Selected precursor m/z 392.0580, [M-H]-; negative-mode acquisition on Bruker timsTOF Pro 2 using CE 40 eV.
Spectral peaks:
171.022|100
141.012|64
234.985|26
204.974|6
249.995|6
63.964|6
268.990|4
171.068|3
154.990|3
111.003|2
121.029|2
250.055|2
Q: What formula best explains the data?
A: C15H20ClNO7S
Q: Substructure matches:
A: carboxylic acid, methoxy, sulfonamide, benzene ring, pyrrolidine, aryl chloride
Q: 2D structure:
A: COCC1(C(=O)O)CCCN1S(=O)(=O)c1cc(Cl)c(OC)cc1OC
